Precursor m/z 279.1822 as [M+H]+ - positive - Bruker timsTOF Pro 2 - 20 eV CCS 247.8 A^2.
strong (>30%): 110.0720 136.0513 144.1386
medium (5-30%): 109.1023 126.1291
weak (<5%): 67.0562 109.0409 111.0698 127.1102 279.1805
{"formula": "C14H22N4O2", "rdbe": "6", "smiles": "Cc1nnccc1NC(=O)NCCC1CCCCC1O"}
